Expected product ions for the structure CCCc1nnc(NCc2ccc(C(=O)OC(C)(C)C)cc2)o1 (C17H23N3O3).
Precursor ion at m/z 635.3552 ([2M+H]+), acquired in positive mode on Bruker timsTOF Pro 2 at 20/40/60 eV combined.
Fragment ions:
107.049	2	C7H7O+
135.044	35	C8H7O2+
262.119	100	C13H16N3O3+
318.181	87	C17H24N3O3+
CCS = 264.1
